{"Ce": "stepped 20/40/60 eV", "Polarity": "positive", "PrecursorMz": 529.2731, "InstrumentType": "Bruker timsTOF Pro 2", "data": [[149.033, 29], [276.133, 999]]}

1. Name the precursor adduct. [2M+Na]+
2. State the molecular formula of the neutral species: C12H19N3O3
3. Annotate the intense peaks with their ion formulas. 276.133 C12H19N3NaO3+
4. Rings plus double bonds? 5
5. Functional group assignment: carboxylic acid; amide; pyrazole
6. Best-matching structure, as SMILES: CCC(CC)(CNC(=O)c1cc(C)[nH]n1)C(=O)O
